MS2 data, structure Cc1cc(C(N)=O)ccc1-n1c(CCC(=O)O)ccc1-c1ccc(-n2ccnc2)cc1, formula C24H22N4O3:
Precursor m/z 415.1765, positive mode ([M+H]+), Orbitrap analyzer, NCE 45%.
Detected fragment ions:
{"moz": [119.085, 144.068, 195.092, 297.127, 310.134, 311.142, 312.150, 341.140, 355.155, 370.155, 398.151, 415.177],
 "relInt": [36, 13, 16, 8, 19, 100, 49, 13, 56, 70, 5, 18]}
